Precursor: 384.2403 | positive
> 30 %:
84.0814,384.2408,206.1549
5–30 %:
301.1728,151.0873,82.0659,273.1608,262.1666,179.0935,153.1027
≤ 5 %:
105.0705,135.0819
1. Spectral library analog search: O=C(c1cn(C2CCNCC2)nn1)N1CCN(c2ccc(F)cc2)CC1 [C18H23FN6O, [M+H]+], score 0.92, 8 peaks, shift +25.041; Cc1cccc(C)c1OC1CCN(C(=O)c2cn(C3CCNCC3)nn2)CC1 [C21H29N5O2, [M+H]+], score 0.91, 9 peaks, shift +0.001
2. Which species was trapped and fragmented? [M+H]+
3. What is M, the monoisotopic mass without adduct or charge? 383.2321
4. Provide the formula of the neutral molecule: C21H29N5O2
5. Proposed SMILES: Cc1ccc(C)c(OC2CCN(C(=O)c3cn(C4CCNCC4)nn3)CC2)c1
6. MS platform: Bruker timsTOF Pro 2
7. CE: 20/40/60 eV combined
8. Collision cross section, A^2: 202.8
